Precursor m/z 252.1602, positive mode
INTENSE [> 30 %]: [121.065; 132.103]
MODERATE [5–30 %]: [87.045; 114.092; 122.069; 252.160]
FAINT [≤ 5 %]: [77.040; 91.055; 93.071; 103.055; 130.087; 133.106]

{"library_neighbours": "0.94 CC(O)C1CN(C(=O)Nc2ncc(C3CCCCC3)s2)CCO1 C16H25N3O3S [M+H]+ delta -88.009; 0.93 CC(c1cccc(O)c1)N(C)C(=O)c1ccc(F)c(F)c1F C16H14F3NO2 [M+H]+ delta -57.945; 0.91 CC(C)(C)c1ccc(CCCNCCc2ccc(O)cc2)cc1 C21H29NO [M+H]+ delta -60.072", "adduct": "[M+H]+", "formula": "C14H21NO3", "fragments": "132.103 C6H14NO2+; 121.065 C8H9O+; 114.092 C6H12NO+; 87.045 C4H7O2+", "smiles": "CCN(CCCC(=O)O)C(C)c1cccc(O)c1", "instrument": "Bruker timsTOF Pro 2", "collision_energy": "20 eV", "ccs": "155.0"}
